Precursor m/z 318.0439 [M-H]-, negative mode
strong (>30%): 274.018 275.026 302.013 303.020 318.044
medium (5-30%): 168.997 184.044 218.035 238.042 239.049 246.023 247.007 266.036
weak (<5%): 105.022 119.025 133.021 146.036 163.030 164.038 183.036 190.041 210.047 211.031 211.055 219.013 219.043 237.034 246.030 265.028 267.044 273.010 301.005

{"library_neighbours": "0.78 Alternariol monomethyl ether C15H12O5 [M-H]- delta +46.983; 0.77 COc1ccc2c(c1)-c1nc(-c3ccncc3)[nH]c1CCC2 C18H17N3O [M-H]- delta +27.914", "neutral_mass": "319.0524", "candidate_formulas": "C18H10ClN3O (-0.2 ppm), C16H14FNOS2 (+3.4 ppm), C15H11ClFN3O2 (-3.8 ppm); 33 CHNOPSFCl formulas within 5 ppm", "formula": "C15H11ClFN3O2", "precursor_ion": "C15H10ClFN3O2-", "class": "Organoheterocyclic compounds > Diazanaphthalenes > Benzodiazines", "smiles": "COc1cc2ncnc(Nc3ccc(F)c(Cl)c3)c2cc1O", "instrument": "Orbitrap ID-X, MSn scans merged into one pseudo-MS2", "collision_energy": "merged NCE 20/30/40/60"}
